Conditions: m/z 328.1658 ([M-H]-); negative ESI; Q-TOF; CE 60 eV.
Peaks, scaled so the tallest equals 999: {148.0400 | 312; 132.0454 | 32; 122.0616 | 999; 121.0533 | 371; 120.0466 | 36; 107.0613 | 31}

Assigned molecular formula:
C18H23N3O3
Name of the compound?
(2S,3S)-N-(2-hydroxy-5-methylphenyl)-2-[1-(propan-2-yl)-1H-pyrazol-4-yl]oxolane-3-carboxamide
Any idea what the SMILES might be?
Cc1ccc(O)c(NC(=O)C2CCOC2c2cnn(C(C)C)c2)c1
